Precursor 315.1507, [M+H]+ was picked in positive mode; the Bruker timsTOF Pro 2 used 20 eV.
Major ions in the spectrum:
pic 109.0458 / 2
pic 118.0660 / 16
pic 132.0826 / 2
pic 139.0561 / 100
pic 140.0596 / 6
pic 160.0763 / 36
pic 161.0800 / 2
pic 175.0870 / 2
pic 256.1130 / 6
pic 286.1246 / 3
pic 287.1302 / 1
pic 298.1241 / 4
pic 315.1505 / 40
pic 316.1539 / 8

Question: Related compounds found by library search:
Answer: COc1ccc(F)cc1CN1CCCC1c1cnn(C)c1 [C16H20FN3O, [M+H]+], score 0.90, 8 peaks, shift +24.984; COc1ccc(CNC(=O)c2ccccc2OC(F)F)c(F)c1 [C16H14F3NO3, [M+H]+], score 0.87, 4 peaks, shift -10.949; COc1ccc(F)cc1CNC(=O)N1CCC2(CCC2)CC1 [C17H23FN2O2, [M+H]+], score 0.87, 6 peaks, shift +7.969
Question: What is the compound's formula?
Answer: C18H19FN2O2
Question: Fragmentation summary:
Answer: 298.1241 C18H17FNO2+; 286.1246 C17H17FNO2+; 256.1130 C16H15FNO+; 139.0561 C8H8FO+
Question: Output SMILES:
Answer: COc1ccc(F)c(CNCC2CC(=O)Nc3ccccc32)c1
